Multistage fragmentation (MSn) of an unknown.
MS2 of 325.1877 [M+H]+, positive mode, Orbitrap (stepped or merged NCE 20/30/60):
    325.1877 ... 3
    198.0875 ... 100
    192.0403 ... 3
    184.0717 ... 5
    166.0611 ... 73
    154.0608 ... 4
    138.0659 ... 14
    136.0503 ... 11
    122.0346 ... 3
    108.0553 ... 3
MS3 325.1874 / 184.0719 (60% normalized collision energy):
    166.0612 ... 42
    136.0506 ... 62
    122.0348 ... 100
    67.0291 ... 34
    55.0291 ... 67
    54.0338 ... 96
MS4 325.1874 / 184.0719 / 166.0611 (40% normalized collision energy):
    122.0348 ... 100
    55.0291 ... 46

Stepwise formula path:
C15H25N4O4+, minus C8H15NO gives C7H10N3O3+, minus H2O gives C7H8N3O2+
formula: C15H24N4O4
smiles: COC(=O)c1c(NC(=O)NCCCC(C)C)nc2n1CCOC2
